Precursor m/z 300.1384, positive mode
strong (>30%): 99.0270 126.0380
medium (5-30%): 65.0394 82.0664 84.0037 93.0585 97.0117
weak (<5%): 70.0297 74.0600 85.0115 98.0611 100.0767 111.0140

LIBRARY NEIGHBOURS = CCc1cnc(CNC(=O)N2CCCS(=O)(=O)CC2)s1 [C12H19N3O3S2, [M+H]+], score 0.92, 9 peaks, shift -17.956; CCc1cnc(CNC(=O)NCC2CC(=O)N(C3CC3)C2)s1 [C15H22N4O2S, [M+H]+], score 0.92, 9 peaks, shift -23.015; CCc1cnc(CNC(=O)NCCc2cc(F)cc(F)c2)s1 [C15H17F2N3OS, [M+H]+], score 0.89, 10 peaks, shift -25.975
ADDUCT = [M+H]+
FORMULA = C13H21N3O3S
GROUPS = methoxy; urea; morpholine; thiazole
SMILES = CCc1cnc(CNC(=O)N2CCOC(COC)C2)s1
INSTRUMENT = Bruker timsTOF Pro 2
COLLISION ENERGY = 60 eV
CCS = 172.1
